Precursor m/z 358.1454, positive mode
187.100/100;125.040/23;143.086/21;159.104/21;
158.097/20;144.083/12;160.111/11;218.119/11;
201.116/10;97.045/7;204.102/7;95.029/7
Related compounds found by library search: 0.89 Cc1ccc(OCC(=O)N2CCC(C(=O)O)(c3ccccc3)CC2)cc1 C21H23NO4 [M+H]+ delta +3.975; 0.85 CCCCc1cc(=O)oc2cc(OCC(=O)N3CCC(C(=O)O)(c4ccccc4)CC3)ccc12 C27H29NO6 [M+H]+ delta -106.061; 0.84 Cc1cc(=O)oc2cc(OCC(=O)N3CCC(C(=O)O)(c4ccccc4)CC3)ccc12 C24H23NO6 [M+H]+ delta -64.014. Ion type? [M+H]+. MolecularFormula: C20H20FNO4. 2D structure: O=C(COc1ccc(F)cc1)N1CCC(C(=O)O)(c2ccccc2)CC1. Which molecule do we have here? 1-[2-(4-fluorophenoxy)acetyl]-4-phenylpiperidine-4-carboxylic acid. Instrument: Bruker timsTOF Pro 2. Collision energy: 40 eV. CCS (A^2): 188.1.
